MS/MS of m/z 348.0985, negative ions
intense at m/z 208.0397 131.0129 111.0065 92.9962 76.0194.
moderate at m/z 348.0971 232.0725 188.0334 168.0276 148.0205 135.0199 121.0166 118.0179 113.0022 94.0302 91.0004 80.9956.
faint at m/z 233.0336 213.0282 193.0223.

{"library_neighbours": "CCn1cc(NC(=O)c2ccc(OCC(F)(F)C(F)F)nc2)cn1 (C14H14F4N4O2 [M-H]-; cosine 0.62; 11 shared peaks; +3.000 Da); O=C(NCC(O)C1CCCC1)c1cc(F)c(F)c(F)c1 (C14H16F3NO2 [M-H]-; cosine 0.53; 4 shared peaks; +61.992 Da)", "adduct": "[M-H]-", "candidate_formulas": "C11H19N5O6S (+0.5 ppm), C9H19ClF3N7S (-1.6 ppm), C14H15F4N3O3 (+2.4 ppm), C12H15N9O2S (-3.3 ppm); 88 CHNOPSFCl formulas within 10 ppm", "formula": "C14H15F4N3O3", "precursor_ion": "C14H14F4N3O3-", "smiles": "CN1CC(NC(=O)c2ccc(OCC(F)(F)C(F)F)nc2)CC1=O", "instrument": "Bruker timsTOF Pro 2", "collision_energy": "40 eV", "ccs": "182.3"}
